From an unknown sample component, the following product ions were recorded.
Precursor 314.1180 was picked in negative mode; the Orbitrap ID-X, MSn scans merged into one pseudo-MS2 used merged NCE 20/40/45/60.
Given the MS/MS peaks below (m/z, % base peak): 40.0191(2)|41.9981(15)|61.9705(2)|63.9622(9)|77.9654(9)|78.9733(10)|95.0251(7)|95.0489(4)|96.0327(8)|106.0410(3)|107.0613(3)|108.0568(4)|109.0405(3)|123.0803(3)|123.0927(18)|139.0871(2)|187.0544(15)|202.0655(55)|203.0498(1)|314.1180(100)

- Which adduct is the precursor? [M-H]-
- Assigned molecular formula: C13H21N3O4S
- Connectivity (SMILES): CC(C)c1nc(S(=O)(=O)NC(=O)C2OCCC2C)cn1C
- Proposed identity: rac-(2R,3S)-3-methyl-N-{[1-methyl-2-(propan-2-yl)-1H-imidazol-4-yl]sulfonyl}oxolane-2-carboxamide
